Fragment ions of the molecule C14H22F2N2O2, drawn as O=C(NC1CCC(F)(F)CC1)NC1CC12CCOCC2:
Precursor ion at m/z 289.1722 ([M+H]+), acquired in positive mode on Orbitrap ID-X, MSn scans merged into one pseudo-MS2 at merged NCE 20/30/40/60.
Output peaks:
mz,intensity
43.018,11
55.054,14
81.070,18
82.065,7
93.070,7
111.080,73
128.107,100
289.173,19
